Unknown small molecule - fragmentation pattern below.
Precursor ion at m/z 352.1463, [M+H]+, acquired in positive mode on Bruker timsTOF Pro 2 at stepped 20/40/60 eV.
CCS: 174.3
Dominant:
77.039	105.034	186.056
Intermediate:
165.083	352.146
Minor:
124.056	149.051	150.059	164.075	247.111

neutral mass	351.1383
fragments	186.056 C11H8NO2+, 165.083 C9H10FN2+, 150.059 C8H7FN2+, 77.039 C6H5+
diagnostic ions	77.039 = phenyl
formula	C20H18FN3O2
rdbe	13
groups	amide, aniline nitrogen, benzene ring, aryl fluoride
smiles	Cc1noc(-c2ccccc2)c1C(=O)N1CCN(C)c2ccc(F)cc21
